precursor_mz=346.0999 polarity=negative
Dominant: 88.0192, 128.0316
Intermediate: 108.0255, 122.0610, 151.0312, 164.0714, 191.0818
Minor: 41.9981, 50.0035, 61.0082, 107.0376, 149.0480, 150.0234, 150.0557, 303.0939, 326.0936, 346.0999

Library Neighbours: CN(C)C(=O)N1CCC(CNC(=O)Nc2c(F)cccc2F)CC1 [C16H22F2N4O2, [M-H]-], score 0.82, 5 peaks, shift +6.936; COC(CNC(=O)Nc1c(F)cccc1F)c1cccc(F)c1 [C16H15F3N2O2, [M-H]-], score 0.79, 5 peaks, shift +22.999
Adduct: [M-H]-
Neutral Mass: 347.1081
Formula: C17H15F2N3O3
Fragments: 151.0312 C7H4FN2O-; 128.0316 C6H4F2N-; 88.0192 C6H2N-
Groups: urea, benzene ring, furan, aryl fluoride
Smiles: Cc1noc(C)c1-c1ccc(CNC(=O)Nc2c(F)cccc2F)o1
Instrument: Orbitrap ID-X, MSn scans merged into one pseudo-MS2
Collision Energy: merged NCE 20/30/40/60
